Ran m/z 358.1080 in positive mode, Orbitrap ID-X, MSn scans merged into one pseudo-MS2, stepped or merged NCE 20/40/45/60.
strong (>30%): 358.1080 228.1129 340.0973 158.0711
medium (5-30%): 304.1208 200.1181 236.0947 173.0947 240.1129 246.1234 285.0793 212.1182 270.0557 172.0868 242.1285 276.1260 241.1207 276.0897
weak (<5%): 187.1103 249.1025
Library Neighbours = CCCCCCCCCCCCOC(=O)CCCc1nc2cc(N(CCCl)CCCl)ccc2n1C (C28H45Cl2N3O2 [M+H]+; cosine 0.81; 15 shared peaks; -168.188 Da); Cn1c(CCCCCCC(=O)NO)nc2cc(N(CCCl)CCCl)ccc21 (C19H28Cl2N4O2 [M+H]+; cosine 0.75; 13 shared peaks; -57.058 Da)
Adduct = [M+H]+
Formula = C16H21Cl2N3O2
Fragments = 340.0973 C16H20Cl2N3O+; 304.1208 C16H19ClN3O+; 236.0947 C12H15ClN3+; 228.1129 C13H14N3O+; 200.1181 C12H14N3+
Class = Benzimidazoles
Name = Bendamustine
Smiles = Cn1c(CCCC(=O)O)nc2cc(N(CCCl)CCCl)ccc21
